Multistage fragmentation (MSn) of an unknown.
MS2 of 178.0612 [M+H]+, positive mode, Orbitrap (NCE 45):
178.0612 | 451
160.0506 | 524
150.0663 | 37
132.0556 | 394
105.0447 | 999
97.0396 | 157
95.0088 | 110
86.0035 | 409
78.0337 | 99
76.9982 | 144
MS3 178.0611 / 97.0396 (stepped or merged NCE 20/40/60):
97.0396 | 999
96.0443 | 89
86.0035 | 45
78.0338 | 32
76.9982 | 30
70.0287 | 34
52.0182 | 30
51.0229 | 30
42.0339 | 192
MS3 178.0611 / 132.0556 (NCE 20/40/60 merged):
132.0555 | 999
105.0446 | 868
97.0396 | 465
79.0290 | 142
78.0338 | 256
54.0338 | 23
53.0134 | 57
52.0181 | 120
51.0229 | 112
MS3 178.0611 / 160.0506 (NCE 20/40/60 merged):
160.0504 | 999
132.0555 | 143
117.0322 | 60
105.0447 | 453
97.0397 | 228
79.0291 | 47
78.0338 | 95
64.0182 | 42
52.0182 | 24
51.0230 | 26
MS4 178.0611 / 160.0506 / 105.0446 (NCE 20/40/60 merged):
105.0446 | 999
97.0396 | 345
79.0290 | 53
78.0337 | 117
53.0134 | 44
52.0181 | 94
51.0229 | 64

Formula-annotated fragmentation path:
C8H8N3O2+, minus CH2O2 gives C7H6N3+
C8H8N3O2+, minus H2O gives C8H6N3O+, minus C2HNO gives C6H5N2+
1. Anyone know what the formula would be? C8H7N3O2
2. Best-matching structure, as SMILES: Cc1nn2cccnc2c1C(=O)O
